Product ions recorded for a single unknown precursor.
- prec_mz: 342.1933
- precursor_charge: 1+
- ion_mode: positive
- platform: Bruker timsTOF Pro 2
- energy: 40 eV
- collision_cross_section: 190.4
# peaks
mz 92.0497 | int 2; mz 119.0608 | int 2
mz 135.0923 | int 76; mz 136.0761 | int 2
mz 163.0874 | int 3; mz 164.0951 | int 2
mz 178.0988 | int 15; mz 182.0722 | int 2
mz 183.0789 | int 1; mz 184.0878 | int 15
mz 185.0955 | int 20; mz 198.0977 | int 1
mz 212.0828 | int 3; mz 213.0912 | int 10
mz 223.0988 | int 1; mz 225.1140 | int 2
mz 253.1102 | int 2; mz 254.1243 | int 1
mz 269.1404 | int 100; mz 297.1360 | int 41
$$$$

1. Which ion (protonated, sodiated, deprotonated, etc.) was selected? [M+H]+
2. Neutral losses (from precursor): C2H7N (dimethylamine or ethylamine) to 297.1360
3. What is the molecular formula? C18H23N5O2
4. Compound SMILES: CN(C)C(C(=O)Nc1ccc(N2CCOCC2)cn1)c1cccnc1
